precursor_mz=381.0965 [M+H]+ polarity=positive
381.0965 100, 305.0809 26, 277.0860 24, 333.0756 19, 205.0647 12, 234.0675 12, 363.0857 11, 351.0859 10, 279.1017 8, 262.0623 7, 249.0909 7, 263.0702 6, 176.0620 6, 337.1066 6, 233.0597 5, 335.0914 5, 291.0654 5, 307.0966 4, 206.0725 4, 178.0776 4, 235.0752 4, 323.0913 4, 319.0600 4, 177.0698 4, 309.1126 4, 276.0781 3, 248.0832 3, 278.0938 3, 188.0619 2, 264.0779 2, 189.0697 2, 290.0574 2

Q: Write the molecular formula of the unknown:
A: C21H16O7
Q: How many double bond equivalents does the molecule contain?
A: 14
Q: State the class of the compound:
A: Lignans, neolignans and related compounds > Arylnaphthalene lignans
Q: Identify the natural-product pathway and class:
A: Shikimates and Phenylpropanoids / Lignans / Arylnaphthalene and aryltetralin lignans
Q: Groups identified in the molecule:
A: lactone; phenol; methoxy; benzene ring
Q: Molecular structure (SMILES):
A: c1c(OC)c(OC)cc2c(-c3ccc4c(c3)OCO4)c3c(c(O)c12)COC3=O
Q: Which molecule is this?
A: Diphyllin
Q: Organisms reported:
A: Cleistanthus collinus, Justicia procumbens and others
Q: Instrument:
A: Orbitrap ID-X, MSn scans merged into one pseudo-MS2
Q: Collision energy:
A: NCE 20/40/45/60 merged
